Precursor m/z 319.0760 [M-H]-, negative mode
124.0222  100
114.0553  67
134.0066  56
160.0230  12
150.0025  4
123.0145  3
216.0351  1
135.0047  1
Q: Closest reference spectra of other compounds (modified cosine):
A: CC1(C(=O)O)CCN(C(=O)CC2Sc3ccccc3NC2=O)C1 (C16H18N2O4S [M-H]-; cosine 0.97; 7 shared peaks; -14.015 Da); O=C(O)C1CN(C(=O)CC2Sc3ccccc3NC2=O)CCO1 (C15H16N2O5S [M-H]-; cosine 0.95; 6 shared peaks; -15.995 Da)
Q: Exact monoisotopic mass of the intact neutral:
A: 320.0831
Q: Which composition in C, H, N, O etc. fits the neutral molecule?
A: C15H16N2O4S
Q: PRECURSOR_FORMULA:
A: C15H15N2O4S-
Q: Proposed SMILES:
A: O=C(O)C1CCN(C(=O)CC2Sc3ccccc3NC2=O)C1
Q: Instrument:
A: Bruker timsTOF Pro 2
Q: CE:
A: 40 eV
Q: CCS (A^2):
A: 232.9
